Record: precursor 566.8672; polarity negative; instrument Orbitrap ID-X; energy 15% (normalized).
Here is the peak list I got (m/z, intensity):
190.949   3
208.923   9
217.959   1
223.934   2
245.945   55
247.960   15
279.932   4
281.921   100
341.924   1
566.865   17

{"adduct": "[M-H]-", "formula": "C16H16Cl4N2O4S4", "smiles": "O=S(=O)(NCCSSCCNS(=O)(=O)c1cc(Cl)ccc1Cl)c1cc(Cl)ccc1Cl", "name": "KC7f2"}
